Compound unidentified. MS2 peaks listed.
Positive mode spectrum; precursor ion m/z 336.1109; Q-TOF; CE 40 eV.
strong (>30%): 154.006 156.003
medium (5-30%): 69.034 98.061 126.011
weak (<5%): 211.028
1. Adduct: [M+H]+
2. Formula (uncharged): C16H18ClN3O3
3. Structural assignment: O=C(CNC(=O)C1CC1)Nc1ccc(C(=O)NC2CC2)c(Cl)c1
4. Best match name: 2-chloro-N-cyclopropyl-4-[2-(cyclopropylformamido)acetamido]benzamide
